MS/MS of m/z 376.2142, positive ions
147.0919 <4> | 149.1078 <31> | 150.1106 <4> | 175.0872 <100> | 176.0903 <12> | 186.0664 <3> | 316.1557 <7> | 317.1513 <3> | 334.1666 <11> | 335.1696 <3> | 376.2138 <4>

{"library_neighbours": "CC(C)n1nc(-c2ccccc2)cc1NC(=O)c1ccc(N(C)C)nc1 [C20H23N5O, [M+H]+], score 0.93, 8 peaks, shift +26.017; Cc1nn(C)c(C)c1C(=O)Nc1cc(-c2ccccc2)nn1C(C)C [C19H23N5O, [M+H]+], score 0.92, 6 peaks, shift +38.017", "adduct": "[M+H]+", "neutral_mass": "375.2059", "formula": "C22H25N5O", "fragments": "334.1666 C19H20N5O+; 316.1557 C19H18N5+; 175.0872 C10H11N2O+; 149.1078 C9H13N2+; 147.0919 C9H11N2+", "neutral_losses": "C3H6 (propene) to 334.1666", "smiles": "CC(C)n1nc(-c2ccccc2)cc1NC(=O)c1ccc(N2CCCC2)nc1", "instrument": "Bruker timsTOF Pro 2", "collision_energy": "40 eV", "ccs": "206.4"}
